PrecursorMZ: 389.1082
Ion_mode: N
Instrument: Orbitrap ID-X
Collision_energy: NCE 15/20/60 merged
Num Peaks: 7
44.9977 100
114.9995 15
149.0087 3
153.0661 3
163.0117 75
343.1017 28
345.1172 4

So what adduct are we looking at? [M+HCOO]-. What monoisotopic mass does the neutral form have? 344.1096. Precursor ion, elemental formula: C15H16F3N4O5-. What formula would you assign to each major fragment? 345.1172 C14H16F3N4O3-; 343.1017 C14H14F3N4O3-. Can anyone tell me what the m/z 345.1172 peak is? C14H16F3N4O3-. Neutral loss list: CH2O2 (formic acid from the adduct) to 343.1017. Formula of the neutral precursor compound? C14H15F3N4O3. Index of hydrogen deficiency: 8. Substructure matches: amide; trifluoromethyl. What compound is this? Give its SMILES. Cc1noc(C)c1CC(=O)NCCn1nc(C(F)(F)F)ccc1=O.
